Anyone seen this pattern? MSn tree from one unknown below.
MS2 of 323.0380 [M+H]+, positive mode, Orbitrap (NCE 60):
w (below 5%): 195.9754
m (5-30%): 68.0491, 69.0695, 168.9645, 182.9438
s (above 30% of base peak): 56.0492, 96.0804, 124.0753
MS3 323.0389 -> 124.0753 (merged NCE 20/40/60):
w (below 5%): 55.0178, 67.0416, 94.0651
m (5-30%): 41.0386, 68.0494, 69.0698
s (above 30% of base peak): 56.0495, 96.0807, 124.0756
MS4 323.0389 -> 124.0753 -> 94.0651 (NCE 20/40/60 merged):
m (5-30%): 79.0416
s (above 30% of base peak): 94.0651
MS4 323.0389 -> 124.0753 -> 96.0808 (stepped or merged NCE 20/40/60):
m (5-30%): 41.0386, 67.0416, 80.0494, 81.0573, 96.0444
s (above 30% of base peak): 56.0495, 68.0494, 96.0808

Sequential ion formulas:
C14H16BrN2O2+ -(C7H6BrNO)-> C7H10NO+ -(CH2O)-> C6H8N+
C14H16BrN2O2+ -(C7H6BrNO)-> C7H10NO+ -(CO)-> C6H10N+
Formula: C14H15BrN2O2
Smiles: O=C(NC1CC(=O)N(C2CC2)C1)c1ccc(Br)cc1
